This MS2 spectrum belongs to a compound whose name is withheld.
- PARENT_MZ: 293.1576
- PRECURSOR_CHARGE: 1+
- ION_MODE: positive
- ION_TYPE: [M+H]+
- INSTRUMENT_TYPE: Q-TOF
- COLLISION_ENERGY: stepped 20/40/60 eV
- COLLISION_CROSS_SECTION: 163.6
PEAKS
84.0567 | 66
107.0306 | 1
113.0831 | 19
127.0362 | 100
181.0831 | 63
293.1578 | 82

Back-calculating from [M+H]+, 293.1576 - 1.0073 yields a neutral mass of 292.1503 Da.
Formula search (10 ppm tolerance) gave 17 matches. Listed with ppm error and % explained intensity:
C10H24N6S2 -0.2 ppm, 100%
C15H18F2N4 +1.3 ppm, 100%
C10H16N10O -1.8 ppm, 100%
C9H20N6O5 +2.8 ppm, 100%
C12H25ClN4S +5.1 ppm, 100%
Although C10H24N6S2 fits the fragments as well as C15H18F2N4 does, the formula is C15H18F2N4 (+1.3 ppm, RDBE 8).
Fragment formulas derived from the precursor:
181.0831 C11H11F2+, loss of C4H8N4
127.0362 C7H5F2+, loss of C8H14N4
113.0831 C4H9N4+, loss of C11H10F2
84.0567 C3H6N3+, loss of C12H13F2N
Bond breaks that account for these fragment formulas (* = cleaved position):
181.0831 *C1(c2ccc(F)cc2F)CCCC1
113.0831 *NCc1cnnn1C
84.0567 *c1cnnn1C
Our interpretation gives 1-(2,4-difluorophenyl)-N-[(1-methyl-1H-1,2,3-triazol-5-yl)methyl]cyclopentan-1-amine (C15H18F2N4): c1cc(C2(NCc3cnnn3C)CCCC2)c(F)cc1F
